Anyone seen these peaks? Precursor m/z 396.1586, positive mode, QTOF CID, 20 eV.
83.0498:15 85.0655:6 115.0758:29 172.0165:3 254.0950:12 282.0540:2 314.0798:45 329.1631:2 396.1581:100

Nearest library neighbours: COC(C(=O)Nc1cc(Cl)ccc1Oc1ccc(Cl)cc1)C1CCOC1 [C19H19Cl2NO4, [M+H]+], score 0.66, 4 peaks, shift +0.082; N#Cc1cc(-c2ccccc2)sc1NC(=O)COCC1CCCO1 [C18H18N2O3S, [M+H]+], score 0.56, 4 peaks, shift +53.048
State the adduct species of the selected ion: [M+H]+
Anyone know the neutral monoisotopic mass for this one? 395.1500
Chemical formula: C20H26ClNO5
MS2 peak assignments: 314.0798 C14H17ClNO5+; 254.0950 C13H17ClNO2+; 115.0758 C6H11O2+; 85.0655 C5H9O+; 83.0498 C5H7O+
Proposed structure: O(C)C(C(=O)N(c1cc2c(cc1Cl)OCO2)C1CCCCC1)C1CCOC1
